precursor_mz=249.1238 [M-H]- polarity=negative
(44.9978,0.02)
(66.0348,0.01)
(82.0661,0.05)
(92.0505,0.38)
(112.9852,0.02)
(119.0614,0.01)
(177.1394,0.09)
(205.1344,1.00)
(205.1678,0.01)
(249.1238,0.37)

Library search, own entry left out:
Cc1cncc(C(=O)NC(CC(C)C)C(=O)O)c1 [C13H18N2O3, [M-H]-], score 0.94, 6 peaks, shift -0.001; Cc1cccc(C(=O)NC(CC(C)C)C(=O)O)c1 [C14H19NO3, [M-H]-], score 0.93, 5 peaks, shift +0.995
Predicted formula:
C13H18N2O3
Fragmentation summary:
205.1344 C12H17N2O-, 177.1394 C11H17N2-, 92.0505 C6H6N-, 82.0661 C5H8N-
SMILES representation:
Cc1cccnc1C(=O)NC(CC(C)C)C(=O)O
Instrument:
Orbitrap ID-X, MSn scans merged into one pseudo-MS2
Which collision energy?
NCE 20/30/40/60 merged
